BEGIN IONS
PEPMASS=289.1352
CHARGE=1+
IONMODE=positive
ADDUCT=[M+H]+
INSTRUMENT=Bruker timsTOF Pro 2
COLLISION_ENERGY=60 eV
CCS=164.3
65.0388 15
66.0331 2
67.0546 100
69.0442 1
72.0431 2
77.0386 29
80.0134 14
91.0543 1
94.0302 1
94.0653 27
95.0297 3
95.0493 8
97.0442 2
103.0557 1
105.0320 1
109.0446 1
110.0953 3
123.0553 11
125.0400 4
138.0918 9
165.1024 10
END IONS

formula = C16H17FN2O2
smiles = N#CC1(C(=O)N2CCOc3c(F)cccc3C2)CCCC1
